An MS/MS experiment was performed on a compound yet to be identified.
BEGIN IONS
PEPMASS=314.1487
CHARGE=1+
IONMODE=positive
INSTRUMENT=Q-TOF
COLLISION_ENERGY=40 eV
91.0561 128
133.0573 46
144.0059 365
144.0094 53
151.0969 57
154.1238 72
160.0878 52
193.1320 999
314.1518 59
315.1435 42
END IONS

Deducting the [M+Na]+ adduct from the precursor gives 314.1487 - 22.9892 = 291.1595 Da.
Within 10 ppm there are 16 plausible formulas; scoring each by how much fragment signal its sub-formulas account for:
C8H21N9OS +1.7 ppm, 78%
C15H21N3O3 +4.1 ppm, 92%
C13H23F2N3S +4.8 ppm, 88%
C10H22ClN7O +7.0 ppm, 82%
C9H22N7O2P +7.6 ppm, 92%
Rather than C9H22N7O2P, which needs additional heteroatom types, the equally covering C15H21N3O3 is selected (+4.1 ppm, RDBE 7).
Identify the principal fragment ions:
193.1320 C9H18N2NaO+, loss of C6H3NO2
160.0878 C9H10N3+, loss of C6H11NaO3
154.1238 C9H16NO+, loss of C6H5N2NaO2
151.0969 C7H14NNaO+, loss of C8H7N2O2
144.0059 C6H3NNaO2+, loss of C9H18N2O
Everything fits O=C(NCCCN1CCCCCC1=O)c1cccnc1O, a C15H21N3O3 molecule.
